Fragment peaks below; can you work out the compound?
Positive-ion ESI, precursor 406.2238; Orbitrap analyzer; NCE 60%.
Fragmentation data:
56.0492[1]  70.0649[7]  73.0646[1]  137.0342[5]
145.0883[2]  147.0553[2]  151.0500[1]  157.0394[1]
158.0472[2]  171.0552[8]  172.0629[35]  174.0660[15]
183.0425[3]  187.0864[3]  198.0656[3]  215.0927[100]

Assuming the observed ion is [M+H]+, M is 406.2238 - 1.0073 = 405.2165 Da.
Taking C23H27N5O2 from the 34 candidates at 5 ppm (+0.1 ppm error, RDBE 13).
Reading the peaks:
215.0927 C11H11N4O+, loss of C12H17NO
198.0656 C11H8N3O+, loss of C12H20N2O
187.0864 C11H11N2O+, loss of C12H17N3O
174.0660 C9H8N3O+, loss of C14H20N2O
171.0552 C10H7N2O+, loss of C13H21N3O
70.0649 C4H8N+, loss of C19H20N4O2; pyrrolinium (proline/pyrrolidine immonium)
Bond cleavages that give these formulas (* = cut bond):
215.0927 *C(=O)Nc1ccc(-n2nc(C)cc2C)nc1
70.0649 *C1CCCN1*
ID: COc1cccc(CC2CCCN2C(=O)Nc2ccc(-n3nc(C)cc3C)nc2)c1  FORMULA: C23H27N5O2
